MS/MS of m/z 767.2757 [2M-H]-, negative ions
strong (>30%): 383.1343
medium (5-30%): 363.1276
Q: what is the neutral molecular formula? C17H19F3N4O3. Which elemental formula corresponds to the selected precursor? C34H37F6N8O6-. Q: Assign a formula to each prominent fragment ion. 363.1276 C17H17F2N4O3-. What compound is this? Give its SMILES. c12ccc(C(=O)N3CCC(C)(C(=O)NC)C3)cc1[nH]c(=O)n2CC(F)(F)F. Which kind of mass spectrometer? Bruker timsTOF Pro 2. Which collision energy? 40 eV. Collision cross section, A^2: 267.1.
